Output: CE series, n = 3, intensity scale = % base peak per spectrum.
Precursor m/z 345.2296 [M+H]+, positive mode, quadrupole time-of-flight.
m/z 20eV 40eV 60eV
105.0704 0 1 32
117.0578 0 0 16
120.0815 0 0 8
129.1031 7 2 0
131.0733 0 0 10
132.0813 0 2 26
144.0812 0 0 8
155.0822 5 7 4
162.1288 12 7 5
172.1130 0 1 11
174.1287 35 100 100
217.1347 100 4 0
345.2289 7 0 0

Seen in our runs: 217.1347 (C13H17N2O+) tops the low-energy scan, 174.1287 (C12H16N+) tops the high-energy scan.
Q: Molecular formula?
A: C19H28N4O2
Q: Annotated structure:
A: Cc1ccc(CNC(=O)NCC(=O)N2CCCC2)c(N2CCCC2)c1
Q: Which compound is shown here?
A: 1-{[4-methyl-2-(pyrrolidin-1-yl)phenyl]methyl}-3-[2-oxo-2-(pyrrolidin-1-yl)ethyl]urea
